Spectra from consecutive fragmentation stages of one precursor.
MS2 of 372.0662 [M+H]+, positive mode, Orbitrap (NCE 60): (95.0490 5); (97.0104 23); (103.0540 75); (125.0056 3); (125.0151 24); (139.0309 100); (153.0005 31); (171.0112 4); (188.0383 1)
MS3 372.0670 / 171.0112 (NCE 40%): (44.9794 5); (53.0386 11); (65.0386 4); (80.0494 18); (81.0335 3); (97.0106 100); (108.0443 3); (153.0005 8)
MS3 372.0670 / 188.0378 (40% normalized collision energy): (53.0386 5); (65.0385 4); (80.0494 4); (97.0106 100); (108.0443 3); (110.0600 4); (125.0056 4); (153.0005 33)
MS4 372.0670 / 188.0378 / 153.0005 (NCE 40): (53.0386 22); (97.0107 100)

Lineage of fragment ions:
C16H19ClNO5S+, minus C9H12ClNO2 gives C7H7O3S+
C16H19ClNO5S+, minus C9H9ClO2 gives C7H10NO3S+, minus H5NO gives C7H5O2S+
1. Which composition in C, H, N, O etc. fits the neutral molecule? C16H18ClNO5S
2. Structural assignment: O=C(O)C1CCS(=O)(=O)C12CN(C(=O)CCc1ccccc1Cl)C2
